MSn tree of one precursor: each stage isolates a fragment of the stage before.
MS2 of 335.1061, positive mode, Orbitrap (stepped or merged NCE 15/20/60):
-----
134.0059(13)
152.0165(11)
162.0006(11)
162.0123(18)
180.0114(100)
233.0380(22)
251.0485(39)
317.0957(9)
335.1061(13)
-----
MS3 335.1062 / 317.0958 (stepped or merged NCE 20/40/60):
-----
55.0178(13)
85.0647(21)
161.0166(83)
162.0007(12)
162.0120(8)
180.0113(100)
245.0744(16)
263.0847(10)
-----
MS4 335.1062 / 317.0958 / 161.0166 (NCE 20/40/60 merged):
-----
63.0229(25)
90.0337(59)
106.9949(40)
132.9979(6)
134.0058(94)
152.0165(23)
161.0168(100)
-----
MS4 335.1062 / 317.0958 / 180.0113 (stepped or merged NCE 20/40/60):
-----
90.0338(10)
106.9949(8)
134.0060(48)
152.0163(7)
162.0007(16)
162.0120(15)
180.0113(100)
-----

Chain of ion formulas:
C16H19N2O4S+, minus H2O gives C16H17N2O3S+, minus C8H12O3 gives C8H5N2S+
What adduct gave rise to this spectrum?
[M+H]+
Formula:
C16H18N2O4S
Please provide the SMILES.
O=C(O)CCN(C(=O)c1cccc2scnc12)C1CCOCC1
Annotated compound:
3-[1-(1,3-benzothiazol-4-yl)-N-(oxan-4-yl)formamido]propanoic acid
